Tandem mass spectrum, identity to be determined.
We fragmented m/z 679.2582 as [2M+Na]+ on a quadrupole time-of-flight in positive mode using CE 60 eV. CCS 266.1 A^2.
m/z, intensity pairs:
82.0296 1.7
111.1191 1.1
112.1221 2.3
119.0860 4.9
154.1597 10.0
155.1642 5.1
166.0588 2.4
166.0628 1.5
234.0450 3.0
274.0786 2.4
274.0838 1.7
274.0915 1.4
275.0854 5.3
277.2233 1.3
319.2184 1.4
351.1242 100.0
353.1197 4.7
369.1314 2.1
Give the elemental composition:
C19H21ClN2O
Any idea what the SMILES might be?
Cc1cccc(C)c1CNc1ccc(C(=O)NC2CC2)c(Cl)c1
Which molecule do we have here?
2-chloro-N-cyclopropyl-4-{[(2,6-dimethylphenyl)methyl]amino}benzamide
